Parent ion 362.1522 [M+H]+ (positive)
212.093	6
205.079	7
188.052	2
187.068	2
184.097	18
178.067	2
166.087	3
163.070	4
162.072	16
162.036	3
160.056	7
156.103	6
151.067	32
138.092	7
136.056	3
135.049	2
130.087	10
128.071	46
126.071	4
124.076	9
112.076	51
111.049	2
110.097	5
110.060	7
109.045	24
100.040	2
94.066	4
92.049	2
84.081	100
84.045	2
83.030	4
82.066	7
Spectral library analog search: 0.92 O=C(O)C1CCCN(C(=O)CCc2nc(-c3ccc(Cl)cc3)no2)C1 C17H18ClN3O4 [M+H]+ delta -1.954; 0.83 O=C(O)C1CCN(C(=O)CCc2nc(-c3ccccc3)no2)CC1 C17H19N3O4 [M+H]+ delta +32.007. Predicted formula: C18H20FN3O4. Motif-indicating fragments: 109.045 = fluorobenzyl, 84.081 = tetrahydropyridinium (piperidine type). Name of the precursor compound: 1-{3-[3-(3-fluoro-4-methylphenyl)-1,2,4-oxadiazol-5-yl]propanoyl}piperidine-3-carboxylic acid. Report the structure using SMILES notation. Cc1ccc(-c2noc(CCC(=O)N3CCCC(C(=O)O)C3)n2)cc1F. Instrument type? Bruker timsTOF Pro 2. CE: 60 eV. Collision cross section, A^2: 186.1.
